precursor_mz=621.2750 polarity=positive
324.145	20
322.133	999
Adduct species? [2M+Na]+. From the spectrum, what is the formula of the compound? C17H18FN3O. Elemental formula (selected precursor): C34H36F2N6NaO2+. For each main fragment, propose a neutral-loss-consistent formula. 322.133 C17H18FN3NaO+. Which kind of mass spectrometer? Bruker timsTOF Pro 2. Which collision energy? 20 eV. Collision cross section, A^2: 249.2.
